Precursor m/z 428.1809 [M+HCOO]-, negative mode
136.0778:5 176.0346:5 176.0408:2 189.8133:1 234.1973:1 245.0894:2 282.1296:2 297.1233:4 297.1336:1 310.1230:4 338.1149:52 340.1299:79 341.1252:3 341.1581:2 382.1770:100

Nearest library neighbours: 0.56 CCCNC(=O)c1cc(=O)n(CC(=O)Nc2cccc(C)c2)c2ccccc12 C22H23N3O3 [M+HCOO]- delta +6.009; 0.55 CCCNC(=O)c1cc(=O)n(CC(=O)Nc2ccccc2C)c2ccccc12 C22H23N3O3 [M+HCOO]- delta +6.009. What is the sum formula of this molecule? C21H25N3O4. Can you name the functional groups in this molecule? amide; benzene ring; pyridine; morpholine. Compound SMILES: Cc1ccc(NC(=O)c2ccc(OC(C)C)nc2)cc1C(=O)N1CCOCC1. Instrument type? Bruker timsTOF Pro 2. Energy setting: 40 eV. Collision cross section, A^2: 215.7.
